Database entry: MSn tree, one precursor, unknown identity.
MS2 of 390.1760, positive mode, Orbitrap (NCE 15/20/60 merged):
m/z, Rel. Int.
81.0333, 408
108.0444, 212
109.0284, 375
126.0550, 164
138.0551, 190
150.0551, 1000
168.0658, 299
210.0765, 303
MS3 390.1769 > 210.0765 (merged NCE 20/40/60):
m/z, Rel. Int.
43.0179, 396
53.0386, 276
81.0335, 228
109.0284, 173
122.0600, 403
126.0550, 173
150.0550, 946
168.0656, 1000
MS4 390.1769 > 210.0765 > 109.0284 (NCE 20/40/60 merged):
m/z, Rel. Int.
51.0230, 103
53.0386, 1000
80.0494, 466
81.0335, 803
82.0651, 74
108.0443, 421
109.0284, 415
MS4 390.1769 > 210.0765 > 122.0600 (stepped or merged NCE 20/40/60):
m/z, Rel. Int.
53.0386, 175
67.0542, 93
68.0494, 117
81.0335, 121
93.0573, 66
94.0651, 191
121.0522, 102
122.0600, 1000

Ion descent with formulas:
C17H28NO9+ -(C7H16O5)-> C10H12NO4+ -(C4H7NO2)-> C6H5O2+
C17H28NO9+ -(C7H16O5)-> C10H12NO4+ -(C3H4O3)-> C7H8NO+
{"adduct": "[M+H]+", "formula": "C17H27NO9", "class": "Organic oxygen compounds > Organooxygen compounds > Carbohydrates and carbohydrate conjugates", "smiles": "CC(=O)NC1C(OC(C)C)OC(COC(C)=O)C(OC(C)=O)C1OC(C)=O"}
